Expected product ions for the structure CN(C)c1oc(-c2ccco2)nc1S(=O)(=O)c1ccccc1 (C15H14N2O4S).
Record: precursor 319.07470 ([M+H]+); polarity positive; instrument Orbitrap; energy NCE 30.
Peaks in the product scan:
72.04414:11 95.01253:26 109.01045:9 123.06763:4 125.00533:9 178.07359:100 180.98408:4 194.06851:4
